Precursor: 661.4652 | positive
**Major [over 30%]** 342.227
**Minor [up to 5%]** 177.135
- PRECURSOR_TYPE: [2M+Na]+
- what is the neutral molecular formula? C17H29N5O
- Instrument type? Bruker timsTOF Pro 2
- Energy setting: 20/40/60 eV combined
- Collision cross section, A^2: 281.8
